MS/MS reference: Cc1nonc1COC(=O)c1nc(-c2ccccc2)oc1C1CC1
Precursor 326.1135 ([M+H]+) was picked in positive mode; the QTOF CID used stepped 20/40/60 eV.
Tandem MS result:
103.055	148
104.050	249
115.055	42
116.051	63 = C8H6N+
128.062	53
129.070	88
156.082	63 = C11H10N+
184.076	898 = C12H10NO+
212.071	999 = C13H10NO2+
326.114	38 = C17H16N3O4+
Collision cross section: 178.0
